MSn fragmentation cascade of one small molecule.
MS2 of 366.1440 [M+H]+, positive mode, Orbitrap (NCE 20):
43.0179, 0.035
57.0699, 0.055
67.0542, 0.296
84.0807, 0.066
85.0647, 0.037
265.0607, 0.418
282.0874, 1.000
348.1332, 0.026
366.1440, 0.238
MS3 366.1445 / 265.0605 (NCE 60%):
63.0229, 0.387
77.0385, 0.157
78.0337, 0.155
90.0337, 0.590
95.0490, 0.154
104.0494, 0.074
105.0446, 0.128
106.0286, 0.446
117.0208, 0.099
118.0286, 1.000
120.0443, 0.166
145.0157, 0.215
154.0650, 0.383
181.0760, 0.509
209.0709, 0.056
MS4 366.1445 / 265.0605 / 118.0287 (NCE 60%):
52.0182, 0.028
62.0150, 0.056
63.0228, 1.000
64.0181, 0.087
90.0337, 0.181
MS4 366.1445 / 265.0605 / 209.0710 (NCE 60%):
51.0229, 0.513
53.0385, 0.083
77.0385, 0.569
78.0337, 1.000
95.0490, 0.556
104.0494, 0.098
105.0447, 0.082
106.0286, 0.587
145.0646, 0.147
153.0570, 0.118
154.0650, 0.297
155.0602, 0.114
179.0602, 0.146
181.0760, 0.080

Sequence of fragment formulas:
C20H20N3O4+, minus C5H11NO gives C15H9N2O3+, minus C2O2 gives C13H9N2O+
formula: C20H19N3O4
smiles: O=C(NC(CO)C1CC1)c1ccc2c(=O)n(-c3ccccc3)c(=O)[nH]c2c1
